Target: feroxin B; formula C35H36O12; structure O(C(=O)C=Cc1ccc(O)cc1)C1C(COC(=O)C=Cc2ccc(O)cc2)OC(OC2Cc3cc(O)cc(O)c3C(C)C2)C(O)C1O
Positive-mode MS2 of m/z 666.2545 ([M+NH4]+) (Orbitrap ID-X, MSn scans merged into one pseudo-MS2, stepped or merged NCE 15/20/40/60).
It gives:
63.023[2] "C5H3+"
65.039[61] "C5H5+"
91.054[100] "C7H7+"
119.049[62] "C8H7O+"
147.044[93] "C9H7O2+"
165.055[2] "C9H9O3+"
273.076[5] "C15H13O5+"
455.134[11] "C24H23O9+"
